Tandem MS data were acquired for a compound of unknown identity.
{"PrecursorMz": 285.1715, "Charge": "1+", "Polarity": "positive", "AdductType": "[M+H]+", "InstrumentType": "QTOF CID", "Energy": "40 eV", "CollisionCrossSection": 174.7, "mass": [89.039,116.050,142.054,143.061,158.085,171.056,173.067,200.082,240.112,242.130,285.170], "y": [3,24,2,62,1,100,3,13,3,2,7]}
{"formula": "C16H20N4O", "smiles": "CNCC1CCN(C(=O)c2ccc(-n3ccnc3)cc2)C1", "name": "({1-[4-(1H-imidazol-1-yl)benzoyl]pyrrolidin-3-yl}methyl)(methyl)amine"}
